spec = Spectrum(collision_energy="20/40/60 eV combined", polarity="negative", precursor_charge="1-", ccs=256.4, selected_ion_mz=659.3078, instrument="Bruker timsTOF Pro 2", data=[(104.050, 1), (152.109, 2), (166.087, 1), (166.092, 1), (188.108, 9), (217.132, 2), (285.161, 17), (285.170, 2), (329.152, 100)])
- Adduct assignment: [2M-H]-
- Anyone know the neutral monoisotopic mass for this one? 330.1580
- Proposed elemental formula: C18H22N2O4
- Proposed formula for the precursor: C36H43N4O8-
- Predicted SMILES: C1(C(=O)NCc2ccc(C(=O)O)cc2)CCCN(C(=O)C2CC2)C1
